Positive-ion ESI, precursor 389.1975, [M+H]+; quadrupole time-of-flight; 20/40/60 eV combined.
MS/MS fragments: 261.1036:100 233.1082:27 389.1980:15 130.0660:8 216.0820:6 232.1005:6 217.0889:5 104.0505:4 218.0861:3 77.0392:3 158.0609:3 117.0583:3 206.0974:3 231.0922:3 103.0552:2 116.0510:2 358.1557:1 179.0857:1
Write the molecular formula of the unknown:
C23H24N4O2
Can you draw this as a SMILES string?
Cc1ccccc1-c1nn(-c2ccccc2)cc1C(=O)NC1CCC(=O)N(C)C1
